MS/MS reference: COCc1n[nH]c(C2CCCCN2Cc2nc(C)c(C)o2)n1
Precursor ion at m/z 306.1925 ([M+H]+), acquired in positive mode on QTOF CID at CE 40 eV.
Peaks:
80.050:103
84.081:229
96.082:242
108.082:149
109.089:95
110.061:714
120.081:174
134.072:248
148.087:355
149.108:434
160.088:209
166.098:246
177.115:210
180.113:140
193.134:112
209.140:1000
